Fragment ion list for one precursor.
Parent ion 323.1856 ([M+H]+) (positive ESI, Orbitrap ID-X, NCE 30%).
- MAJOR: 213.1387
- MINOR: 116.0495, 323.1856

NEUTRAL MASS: 322.1794
PRECURSOR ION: C19H23N4O+
FORMULA: C19H22N4O
SMILES: Cc1ccc(OCC2CCN(Cc3ccc(C#N)cc3)CC2)nn1
